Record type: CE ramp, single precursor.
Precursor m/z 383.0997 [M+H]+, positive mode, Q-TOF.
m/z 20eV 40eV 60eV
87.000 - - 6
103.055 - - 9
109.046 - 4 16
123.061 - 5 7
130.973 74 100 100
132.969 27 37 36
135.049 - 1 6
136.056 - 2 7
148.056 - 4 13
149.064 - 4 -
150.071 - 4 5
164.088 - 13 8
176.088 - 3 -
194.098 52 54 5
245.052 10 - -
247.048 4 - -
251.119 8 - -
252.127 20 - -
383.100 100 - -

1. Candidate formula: C18H20ClFN2O2S
2. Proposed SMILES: CN(Cc1ccc(Cl)s1)C(=O)CN1CCOC(c2ccc(F)cc2)C1
